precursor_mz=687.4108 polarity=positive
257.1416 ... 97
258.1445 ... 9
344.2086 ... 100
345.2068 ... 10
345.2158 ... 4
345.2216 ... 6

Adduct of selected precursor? [2M+H]+
What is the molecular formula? C18H25N5O2
Q: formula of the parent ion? C36H51N10O4+
double_bond_equivalents: 9
MS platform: Bruker timsTOF Pro 2
CE: 40 eV
Collision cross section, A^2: 259.2
